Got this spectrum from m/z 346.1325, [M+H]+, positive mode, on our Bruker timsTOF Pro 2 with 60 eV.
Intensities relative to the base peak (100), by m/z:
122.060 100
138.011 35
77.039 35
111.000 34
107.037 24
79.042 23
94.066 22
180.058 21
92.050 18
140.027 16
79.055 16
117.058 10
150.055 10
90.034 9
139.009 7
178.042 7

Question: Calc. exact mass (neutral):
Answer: 345.1244
Question: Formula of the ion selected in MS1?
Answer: C18H21ClN3O2+
Question: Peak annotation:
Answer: 138.011 C7H5ClN+, 122.060 C7H8NO+, 111.000 C6H4Cl+, 79.042 C5H5N+, 77.039 C6H5+
Question: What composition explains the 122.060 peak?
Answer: C7H8NO+
Question: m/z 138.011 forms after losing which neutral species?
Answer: C11H16N2O2
Question: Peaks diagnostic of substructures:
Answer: 77.039 = phenyl
Question: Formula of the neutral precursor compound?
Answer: C18H20ClN3O2
Question: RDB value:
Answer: 10
Question: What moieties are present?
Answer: amide; methoxy; aniline nitrogen; benzene ring; pyridine; pyrrolidine; aryl chloride
Question: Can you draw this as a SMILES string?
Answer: COc1cccc(CC(=O)NC2CCN(c3ccc(Cl)cc3)C2)n1
